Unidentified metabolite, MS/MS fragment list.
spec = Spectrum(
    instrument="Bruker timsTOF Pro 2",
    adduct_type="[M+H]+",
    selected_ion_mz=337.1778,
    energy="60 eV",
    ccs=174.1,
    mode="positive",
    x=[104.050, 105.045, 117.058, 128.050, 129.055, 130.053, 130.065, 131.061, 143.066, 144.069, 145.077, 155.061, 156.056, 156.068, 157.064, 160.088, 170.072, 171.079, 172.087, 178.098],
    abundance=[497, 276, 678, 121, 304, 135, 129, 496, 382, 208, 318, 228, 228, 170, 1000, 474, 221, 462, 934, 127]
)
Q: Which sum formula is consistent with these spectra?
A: C18H20N6O
Q: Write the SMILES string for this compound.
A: CN(C)C(=O)c1ccnc(NCc2cn(C)nc2-c2ccncc2)c1
